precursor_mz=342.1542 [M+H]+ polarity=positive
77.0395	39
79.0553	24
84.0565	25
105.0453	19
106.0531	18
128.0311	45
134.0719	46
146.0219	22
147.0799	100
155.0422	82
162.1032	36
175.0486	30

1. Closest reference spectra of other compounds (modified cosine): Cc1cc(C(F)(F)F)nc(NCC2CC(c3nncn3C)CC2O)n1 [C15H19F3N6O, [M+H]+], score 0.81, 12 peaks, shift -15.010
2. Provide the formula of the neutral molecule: C15H18F3N5O
3. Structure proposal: Cc1nnc(C2CC(O)C(CNc3cccc(C(F)(F)F)n3)C2)[nH]1
4. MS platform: Bruker timsTOF Pro 2
5. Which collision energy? 60 eV
6. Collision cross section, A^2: 177.2
